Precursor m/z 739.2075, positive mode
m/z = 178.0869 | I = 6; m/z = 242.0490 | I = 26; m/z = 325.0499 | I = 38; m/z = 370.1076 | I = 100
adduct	[2M+H]+
formula	C15H19N3O6S
smiles	COc1ccc(S(=O)(=O)NC2CC(=O)N(C)C2=O)cc1C(=O)N(C)C
instrument	Bruker timsTOF Pro 2
collision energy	40 eV
ccs	250.8
